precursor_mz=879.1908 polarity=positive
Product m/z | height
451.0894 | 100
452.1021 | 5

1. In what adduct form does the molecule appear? [2M+Na]+
2. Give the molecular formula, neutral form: C19H19F3N2O4S
3. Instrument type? Bruker timsTOF Pro 2
4. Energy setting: 20 eV
5. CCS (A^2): 282.3
